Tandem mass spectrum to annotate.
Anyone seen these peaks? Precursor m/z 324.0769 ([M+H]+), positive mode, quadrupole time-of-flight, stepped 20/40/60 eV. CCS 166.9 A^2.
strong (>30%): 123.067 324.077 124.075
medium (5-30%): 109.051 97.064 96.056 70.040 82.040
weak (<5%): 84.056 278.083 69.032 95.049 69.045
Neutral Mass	323.0688
Fragments	123.067 C5H7N4+; 109.051 C4H5N4+; 96.056 C4H6N3+; 82.040 C3H4N3+; 70.040 C2H4N3+
Formula	C12H13N5O4S
Groups	aniline nitrogen; nitro; sulfonamide; benzene ring
Smiles	Cc1c([N+](=O)[O-])cccc1S(=O)(=O)N1CCCn2ncnc21
